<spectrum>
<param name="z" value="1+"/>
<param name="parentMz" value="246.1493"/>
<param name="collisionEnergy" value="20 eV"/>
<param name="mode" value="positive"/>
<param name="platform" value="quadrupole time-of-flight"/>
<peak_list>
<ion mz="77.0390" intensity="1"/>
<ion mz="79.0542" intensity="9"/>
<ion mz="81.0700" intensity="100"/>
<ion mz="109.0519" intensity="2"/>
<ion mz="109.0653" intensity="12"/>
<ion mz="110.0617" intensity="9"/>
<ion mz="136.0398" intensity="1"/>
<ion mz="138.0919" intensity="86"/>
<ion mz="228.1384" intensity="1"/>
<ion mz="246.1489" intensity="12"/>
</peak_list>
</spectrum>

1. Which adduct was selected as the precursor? [M+H]+
2. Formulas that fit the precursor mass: C15H19NO2 (+1.8 ppm), C12H20FNO3 (-2.8 ppm), C10H19F4NO (+7.1 ppm); 6 CHNOPSFCl formulas within 10 ppm
3. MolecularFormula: C15H19NO2
4. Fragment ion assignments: 138.0919 C8H12NO+; 110.0617 C6H8NO+; 109.0653 C7H9O+; 81.0700 C6H9+; 79.0542 C6H7+
5. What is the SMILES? CCOc1ccccc1NC(=O)C1CC=CCC1
